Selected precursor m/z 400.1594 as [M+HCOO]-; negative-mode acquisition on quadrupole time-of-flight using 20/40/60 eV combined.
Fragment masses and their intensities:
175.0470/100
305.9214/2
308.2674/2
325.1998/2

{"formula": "C16H20F3N5O", "smiles": "Cc1cc(C(F)(F)F)cc(NCC2CC(c3nnc(C)[nH]3)CC2O)n1"}
